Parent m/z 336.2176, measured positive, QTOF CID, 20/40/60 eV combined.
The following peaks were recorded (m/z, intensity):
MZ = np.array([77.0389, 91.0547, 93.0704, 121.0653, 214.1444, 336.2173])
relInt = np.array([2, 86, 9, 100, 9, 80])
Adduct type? [M+H]+. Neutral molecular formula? C19H29NO4. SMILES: COc1ccccc1COCC(O)CN1CCOC2CCCCC21.
